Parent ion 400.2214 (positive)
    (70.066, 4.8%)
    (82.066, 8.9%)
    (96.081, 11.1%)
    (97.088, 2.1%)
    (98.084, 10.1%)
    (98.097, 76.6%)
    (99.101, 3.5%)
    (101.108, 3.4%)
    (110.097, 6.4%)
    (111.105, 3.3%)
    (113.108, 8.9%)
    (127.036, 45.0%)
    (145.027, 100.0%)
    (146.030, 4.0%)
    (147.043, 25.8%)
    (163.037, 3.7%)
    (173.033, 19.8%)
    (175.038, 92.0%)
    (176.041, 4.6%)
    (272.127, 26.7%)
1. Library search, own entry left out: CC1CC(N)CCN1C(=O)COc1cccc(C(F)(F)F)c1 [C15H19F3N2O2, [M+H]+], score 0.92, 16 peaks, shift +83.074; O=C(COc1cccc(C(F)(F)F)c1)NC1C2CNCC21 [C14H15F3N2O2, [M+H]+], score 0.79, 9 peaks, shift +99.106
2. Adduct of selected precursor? [M+H]+
3. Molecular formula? C20H28F3N3O2
4. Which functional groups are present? amide, tertiary amine, benzene ring, piperidine, piperazine, trifluoromethyl
5. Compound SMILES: CN1CCN(CC2CCN(C(=O)COc3cccc(C(F)(F)F)c3)CC2)CC1
6. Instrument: Bruker timsTOF Pro 2
7. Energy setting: 60 eV
8. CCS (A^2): 185.6
